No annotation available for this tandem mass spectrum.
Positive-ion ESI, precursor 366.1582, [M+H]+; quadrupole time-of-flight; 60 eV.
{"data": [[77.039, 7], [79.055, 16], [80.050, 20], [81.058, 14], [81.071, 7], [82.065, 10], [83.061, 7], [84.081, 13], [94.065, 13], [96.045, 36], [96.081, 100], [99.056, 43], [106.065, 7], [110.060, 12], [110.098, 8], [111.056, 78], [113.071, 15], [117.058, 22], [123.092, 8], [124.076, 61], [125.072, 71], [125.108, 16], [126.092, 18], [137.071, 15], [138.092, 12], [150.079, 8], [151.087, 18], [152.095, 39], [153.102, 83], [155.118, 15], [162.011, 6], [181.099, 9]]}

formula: C18H24ClN3O3
smiles: COC(CNC(=O)N1CCCC2C(=O)N(C)CC21)c1ccc(Cl)cc1
